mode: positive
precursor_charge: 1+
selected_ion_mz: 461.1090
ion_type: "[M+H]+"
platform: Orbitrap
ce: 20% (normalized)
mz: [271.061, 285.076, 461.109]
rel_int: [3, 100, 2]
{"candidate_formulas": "C22H20O11 (+2.5 ppm), C12H17F5N10S2 (+3.9 ppm), C15H23ClF2N4O6S (+4.9 ppm); 197 CHNOPSFCl formulas within 5 ppm", "formula": "C22H20O11", "class": "Flavonoids / Flavonoid glycosides", "np_class": "Shikimates and Phenylpropanoids > Flavonoids", "groups": "carboxylic acid; phenol; alcohol; methoxy; glycoside; benzene ring", "smiles": "COc1c(OC2OC(C(=O)O)C(O)C(O)C2O)cc(O)c2c(=O)cc(-c3ccccc3)oc12", "name": "Wogonoside"}
